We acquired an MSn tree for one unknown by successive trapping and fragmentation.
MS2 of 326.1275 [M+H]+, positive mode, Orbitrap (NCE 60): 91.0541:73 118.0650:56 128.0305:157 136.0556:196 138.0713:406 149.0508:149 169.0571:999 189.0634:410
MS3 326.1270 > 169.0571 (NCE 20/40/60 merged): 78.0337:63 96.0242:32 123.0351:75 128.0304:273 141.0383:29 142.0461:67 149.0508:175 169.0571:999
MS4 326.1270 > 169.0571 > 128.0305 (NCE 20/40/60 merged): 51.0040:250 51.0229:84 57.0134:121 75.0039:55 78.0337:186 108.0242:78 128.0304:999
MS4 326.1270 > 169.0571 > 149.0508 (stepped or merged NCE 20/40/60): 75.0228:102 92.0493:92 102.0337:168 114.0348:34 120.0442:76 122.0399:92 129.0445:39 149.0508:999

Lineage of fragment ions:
C16H16F4N3+ -(C8H9F2N)-> C8H7F2N2+ -(C2H3N)-> C6H4F2N+
C16H16F4N3+ -(C8H9F2N)-> C8H7F2N2+ -(FH)-> C8H6FN2+
Elemental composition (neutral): C16H15F4N3. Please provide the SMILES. Fc1ccc(N2CCN(c3ncccc3C(F)(F)F)CC2)cc1.
